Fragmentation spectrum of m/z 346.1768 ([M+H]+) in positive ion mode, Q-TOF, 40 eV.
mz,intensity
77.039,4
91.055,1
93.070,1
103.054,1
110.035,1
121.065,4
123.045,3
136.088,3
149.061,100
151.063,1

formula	C18H23N3O4
fragments	149.061 C9H9O2+; 121.065 C8H9O+; 77.039 C6H5+
diagnostic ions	77.039 = phenyl
smiles	Cc1noc(C(NCc2ccc3c(c2)OCCO3)C2CCOCC2)n1
